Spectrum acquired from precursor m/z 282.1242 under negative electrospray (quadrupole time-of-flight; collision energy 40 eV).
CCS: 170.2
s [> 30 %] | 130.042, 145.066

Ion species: [M-H]-. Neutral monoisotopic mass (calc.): 283.1321. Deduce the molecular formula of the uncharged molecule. C16H17N3O2. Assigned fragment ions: 145.066 C10H9O-. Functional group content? amide; benzene ring; furan; pyrazole. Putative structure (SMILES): CCc1ccc2occ(C(=O)NCc3ccnn3C)c2c1.
